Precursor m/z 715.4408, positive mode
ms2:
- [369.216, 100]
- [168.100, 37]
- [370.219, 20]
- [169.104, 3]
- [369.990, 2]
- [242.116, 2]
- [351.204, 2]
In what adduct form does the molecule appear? [2M+Na]+
Determine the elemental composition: C20H30N2O3
Assign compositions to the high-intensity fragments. 168.100 C7H15NNaO2+
Structure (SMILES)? CC1CCCc2ccccc2C1NC(=O)N(C)CC1(O)CCOCC1
Instrument: Bruker timsTOF Pro 2
CE: 60 eV
Collision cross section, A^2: 256.9
